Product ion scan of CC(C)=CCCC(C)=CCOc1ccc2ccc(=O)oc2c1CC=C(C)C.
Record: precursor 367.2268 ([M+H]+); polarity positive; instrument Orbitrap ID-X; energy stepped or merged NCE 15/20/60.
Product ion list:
# 30-100%
175.0394 [C10H7O3+]	231.1020 [C14H15O3+]
# 5-30%
81.0697 [C6H9+]	91.0540 [C7H7+]	119.0491 [C8H7O+]	147.0441 [C9H7O2+]
# 0-5%
189.0547 [C11H9O3+]
